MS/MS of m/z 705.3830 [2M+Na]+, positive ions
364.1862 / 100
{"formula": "C17H23N7O", "instrument": "Bruker timsTOF Pro 2", "collision_energy": "40 eV", "ccs": "253.2"}
